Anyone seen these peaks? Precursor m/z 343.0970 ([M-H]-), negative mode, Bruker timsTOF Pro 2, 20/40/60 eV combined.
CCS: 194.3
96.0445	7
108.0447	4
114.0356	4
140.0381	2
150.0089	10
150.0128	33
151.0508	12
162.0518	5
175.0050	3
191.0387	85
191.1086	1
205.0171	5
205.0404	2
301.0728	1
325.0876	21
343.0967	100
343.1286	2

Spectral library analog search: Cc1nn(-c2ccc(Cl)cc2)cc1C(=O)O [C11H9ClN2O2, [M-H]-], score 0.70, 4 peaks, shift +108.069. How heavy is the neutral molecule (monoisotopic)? 344.1040. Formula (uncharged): C17H17ClN4O2. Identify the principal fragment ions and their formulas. 325.0876 C17H14ClN4O-; 191.0387 C10H8ClN2-; 151.0508 C7H7N2O2-. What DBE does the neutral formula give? 11. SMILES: Cc1nn(-c2ccc(Cl)cc2)cc1C(=O)NCc1nc(C)c(C)o1.
